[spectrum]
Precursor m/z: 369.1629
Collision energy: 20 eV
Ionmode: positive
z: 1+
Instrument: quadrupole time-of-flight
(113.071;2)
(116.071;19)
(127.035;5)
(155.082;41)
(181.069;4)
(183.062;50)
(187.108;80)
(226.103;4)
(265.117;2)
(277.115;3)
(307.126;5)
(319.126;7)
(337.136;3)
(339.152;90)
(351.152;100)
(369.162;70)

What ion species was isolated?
[M+H]+
Suggest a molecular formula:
C18H22F2N2O4
Loss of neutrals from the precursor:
H2O (water) to 351.152, CH2O (formaldehyde) to 339.152
Can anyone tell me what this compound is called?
rac-methyl 3-(3-{[(2R,3S)-2-(3,4-difluorophenyl)oxolan-3-yl]amino}-2-oxopyrrolidin-1-yl)propanoate
Top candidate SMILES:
COC(=O)CCN1CCC(NC2CCOC2c2ccc(F)c(F)c2)C1=O
